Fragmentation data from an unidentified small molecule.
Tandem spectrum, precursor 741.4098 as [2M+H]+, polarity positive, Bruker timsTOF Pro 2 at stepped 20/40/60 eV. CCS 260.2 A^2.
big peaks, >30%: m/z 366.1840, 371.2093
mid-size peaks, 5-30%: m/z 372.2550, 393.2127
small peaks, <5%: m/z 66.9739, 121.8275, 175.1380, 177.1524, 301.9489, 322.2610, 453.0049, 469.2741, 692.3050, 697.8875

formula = C20H26N4O3
smiles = Cc1c(CC(=O)N2CCOCC3(CCOCC3)C2)nnn1-c1ccccc1
